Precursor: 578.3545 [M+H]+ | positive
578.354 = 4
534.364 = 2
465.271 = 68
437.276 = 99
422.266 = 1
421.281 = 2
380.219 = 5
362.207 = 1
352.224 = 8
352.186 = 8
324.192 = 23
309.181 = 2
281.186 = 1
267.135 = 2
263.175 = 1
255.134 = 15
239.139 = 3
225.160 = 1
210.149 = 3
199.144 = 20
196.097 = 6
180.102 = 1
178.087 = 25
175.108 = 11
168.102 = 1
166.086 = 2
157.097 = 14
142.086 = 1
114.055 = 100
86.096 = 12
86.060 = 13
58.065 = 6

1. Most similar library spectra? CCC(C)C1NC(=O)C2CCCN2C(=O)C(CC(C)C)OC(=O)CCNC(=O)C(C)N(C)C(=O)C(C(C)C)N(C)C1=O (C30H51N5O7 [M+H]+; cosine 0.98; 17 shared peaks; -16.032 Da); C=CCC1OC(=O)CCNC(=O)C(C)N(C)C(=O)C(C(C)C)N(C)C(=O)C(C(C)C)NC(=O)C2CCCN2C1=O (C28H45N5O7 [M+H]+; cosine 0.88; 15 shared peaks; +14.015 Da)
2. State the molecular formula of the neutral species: C29H47N5O7
3. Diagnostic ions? 86.096 = leucine/isoleucine immonium
4. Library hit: Destruxin A
5. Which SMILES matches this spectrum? C=CCC1OC(=O)CCNC(=O)C(C)N(C)C(=O)C(C(C)C)N(C)C(=O)C(C(C)CC)NC(=O)C2CCCN2C1=O
6. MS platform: Orbitrap ID-X
7. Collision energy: NCE 30%
